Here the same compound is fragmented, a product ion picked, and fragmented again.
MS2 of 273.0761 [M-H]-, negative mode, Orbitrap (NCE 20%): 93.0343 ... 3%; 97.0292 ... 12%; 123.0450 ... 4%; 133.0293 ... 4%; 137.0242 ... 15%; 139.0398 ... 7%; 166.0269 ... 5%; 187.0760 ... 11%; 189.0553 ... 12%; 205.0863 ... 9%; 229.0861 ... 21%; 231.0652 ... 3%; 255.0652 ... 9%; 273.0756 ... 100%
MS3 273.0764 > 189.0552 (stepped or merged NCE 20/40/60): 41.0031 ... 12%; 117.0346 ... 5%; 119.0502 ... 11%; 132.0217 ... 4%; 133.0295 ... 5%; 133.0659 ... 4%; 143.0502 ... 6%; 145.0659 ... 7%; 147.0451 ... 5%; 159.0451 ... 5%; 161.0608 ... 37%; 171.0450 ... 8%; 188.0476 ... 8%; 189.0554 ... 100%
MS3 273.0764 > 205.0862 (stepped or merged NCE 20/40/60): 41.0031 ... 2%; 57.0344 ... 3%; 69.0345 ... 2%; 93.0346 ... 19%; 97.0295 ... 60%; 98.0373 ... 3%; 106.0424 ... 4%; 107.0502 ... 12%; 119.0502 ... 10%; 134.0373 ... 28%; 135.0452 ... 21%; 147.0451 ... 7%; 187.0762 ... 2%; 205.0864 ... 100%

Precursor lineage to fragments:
C15H13O5- -(C3O2)-> C12H13O3-
FORMULA	C15H14O5
CLASS	Flavans
SMILES	c12c(O)cc(O)cc1OC(c1ccc(O)cc1)C(O)C2
NAME	(+)-Afzelechin
